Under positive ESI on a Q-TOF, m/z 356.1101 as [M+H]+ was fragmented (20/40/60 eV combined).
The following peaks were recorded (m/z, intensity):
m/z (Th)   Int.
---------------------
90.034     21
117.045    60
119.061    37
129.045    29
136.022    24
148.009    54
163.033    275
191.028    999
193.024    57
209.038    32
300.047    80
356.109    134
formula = C15H21N3O3S2
smiles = CSc1nc(C(=O)NCCS(=O)(=O)C(C)(C)C)c2ccccn12
